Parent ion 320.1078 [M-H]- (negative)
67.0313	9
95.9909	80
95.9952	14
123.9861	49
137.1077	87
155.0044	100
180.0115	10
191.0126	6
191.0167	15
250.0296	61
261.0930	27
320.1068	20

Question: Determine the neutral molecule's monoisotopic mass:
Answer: 321.1147
Question: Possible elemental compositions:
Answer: C15H19N3O3S (+1.1 ppm), C16H12FN7 (+3.9 ppm), C9H20N7O2PS (+4.3 ppm); 51 CHNOPSFCl formulas within 10 ppm
Question: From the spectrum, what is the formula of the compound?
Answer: C15H19N3O3S
Question: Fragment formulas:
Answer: 250.0296 C10H8N3O3S-; 155.0044 C6H5NO2S-; 137.1077 C8H13N2-; 123.9861 C5H2NOS-; 95.9909 C4H2NS-
Question: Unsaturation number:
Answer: 8
Question: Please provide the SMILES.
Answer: CCC(CC)n1ccc(C(=O)Nc2ccc(C(=O)OC)s2)n1
Question: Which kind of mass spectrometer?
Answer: Bruker timsTOF Pro 2
Question: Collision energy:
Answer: 40 eV
Question: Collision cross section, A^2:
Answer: 186.9
